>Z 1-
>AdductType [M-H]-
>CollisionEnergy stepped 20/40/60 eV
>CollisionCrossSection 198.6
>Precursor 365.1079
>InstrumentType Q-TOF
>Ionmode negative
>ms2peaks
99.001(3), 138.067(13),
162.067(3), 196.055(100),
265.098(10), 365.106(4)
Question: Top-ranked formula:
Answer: C19H18N4O2S
Question: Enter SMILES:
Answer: c1ccc2ncc(CC(=O)N3CCCC3C(=O)Nc3nccs3)cc2c1
Question: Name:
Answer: 1-[2-(quinolin-3-yl)acetyl]-N-(1,3-thiazol-2-yl)pyrrolidine-2-carboxamide
